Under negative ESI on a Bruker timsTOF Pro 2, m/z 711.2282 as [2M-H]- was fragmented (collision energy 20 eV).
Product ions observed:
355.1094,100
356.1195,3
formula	C19H17FN2O4
